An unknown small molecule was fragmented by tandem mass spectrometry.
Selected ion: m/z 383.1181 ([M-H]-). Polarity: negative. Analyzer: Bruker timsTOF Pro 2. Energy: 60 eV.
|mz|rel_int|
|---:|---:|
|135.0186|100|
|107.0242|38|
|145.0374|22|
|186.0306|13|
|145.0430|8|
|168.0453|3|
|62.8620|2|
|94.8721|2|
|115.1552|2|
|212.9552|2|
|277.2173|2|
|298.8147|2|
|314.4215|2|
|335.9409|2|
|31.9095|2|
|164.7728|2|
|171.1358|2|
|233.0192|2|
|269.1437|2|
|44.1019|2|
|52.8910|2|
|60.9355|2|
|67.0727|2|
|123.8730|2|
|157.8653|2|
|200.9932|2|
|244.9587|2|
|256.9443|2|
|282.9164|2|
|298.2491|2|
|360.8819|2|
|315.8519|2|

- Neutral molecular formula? C19H20N4O3S
- SMILES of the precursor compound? O=C(CCc1nnc(-c2ccsc2)o1)Nc1ccc(OC2CCCC2)nc1
